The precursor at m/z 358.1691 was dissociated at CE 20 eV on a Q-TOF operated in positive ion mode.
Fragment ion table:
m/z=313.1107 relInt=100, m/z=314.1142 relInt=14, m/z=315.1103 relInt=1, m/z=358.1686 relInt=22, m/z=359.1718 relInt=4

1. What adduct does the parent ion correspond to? [M+H]+
2. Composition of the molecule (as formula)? C20H24ClN3O
3. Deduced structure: c1c(-c2ccccn2)ccc(Cl)c1C(=O)N1CCCCC1CN(C)C
